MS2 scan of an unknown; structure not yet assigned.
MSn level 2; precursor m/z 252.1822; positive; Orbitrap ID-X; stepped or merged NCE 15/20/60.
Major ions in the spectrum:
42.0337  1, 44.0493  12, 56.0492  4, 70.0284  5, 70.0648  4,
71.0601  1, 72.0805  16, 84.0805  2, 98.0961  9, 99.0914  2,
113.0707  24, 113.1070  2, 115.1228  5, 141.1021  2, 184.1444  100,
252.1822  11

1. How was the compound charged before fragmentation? [M+H]+
2. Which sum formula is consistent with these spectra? C12H21N5O
3. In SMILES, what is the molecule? CCN1CCN(C(=O)NCCn2ccnc2)CC1
